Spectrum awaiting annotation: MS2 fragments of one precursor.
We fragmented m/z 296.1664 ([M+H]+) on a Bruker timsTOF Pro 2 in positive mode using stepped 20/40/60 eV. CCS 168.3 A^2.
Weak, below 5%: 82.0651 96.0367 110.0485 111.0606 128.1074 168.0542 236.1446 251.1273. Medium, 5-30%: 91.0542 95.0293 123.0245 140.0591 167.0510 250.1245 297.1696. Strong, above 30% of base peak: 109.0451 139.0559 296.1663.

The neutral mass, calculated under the [M+H]+ assumption, is 296.1664 - 1.0073 = 295.1591 Da.
Accurate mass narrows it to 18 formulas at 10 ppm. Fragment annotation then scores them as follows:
C9H22FN7OS +0.2 ppm, 19%
C16H22FNO3 +2.5 ppm, 87%
C11H23ClFN5O +5.4 ppm, 22%
C14H19F2N5 -5.9 ppm, 26%
C10H23FN5O2P +6.0 ppm, 20%
The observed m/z 167.0510 matches C9H8FO2+, which is contained in C16H22FNO3 and absent from C14H19F2N5.
C16H22FNO3 explains the most fragment signal, so it is taken as the formula (+2.5 ppm, 6 rings plus double bonds).
Annotated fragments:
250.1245 C14H17FNO2+, loss of ethanol (C2H6O)
167.0510 C9H8FO2+, loss of C7H15NO
139.0559 C8H8FO+, loss of C8H15NO2
123.0245 C7H4FO+, loss of C9H19NO2
109.0451 C7H6F+, loss of C9H17NO3; fluorobenzyl
The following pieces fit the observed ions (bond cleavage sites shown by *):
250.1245 *C1CCN(C(C(=O)OC)c2ccc(F)cc2)CC1
167.0510 *C(C(=O)OC)c1ccc(F)cc1
139.0559 *C(=O)C(*)c1ccc(F)cc1
109.0451 *C(*)c1ccc(F)cc1
Assigned: methyl 2-(4-ethoxypiperidin-1-yl)-2-(4-fluorophenyl)acetate / C16H22FNO3 / CCOC1CCN(C(C(=O)OC)c2ccc(F)cc2)CC1
